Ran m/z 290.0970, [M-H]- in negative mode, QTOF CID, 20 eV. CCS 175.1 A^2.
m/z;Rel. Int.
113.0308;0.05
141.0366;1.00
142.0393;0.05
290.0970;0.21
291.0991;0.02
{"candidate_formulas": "C8H16F3N3O5 (+0.2 ppm), C14H17N3O2S (+0.4 ppm), C6H16ClF2N7O2 (+7.1 ppm), C10H17N3O7 (-8.2 ppm), C10H13N9S (+9.7 ppm); 35 CHNOPSFCl formulas within 10 ppm", "formula": "C14H17N3O2S", "smiles": "COC(=O)c1ccc(CSc2nc(C(C)C)n[nH]2)cc1"}
